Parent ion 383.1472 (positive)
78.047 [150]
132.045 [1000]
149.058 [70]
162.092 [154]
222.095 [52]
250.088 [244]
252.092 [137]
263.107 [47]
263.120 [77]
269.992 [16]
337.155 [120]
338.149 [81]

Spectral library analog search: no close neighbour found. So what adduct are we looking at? [M+K]+. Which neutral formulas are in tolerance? C18H24N4O3 (-2.3 ppm), C18H27ClF2N2 (+2.8 ppm), C14H28N6S2 (+6.8 ppm), C9H20F4N10 (+9.3 ppm); 46 CHNOPSFCl formulas within 10 ppm. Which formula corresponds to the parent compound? C18H24N4O3. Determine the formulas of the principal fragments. 338.149 C17H23KN4O+; 162.092 C10H12NO+; 132.045 C8H6NO+. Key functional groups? amide; pyridine; piperidine. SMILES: n1cc(C(=O)N2CCCC(c3nc(C)no3)C2)ccc1OCC(C)C. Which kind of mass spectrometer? Bruker timsTOF Pro 2. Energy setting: 20/40/60 eV combined. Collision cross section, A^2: 198.1.
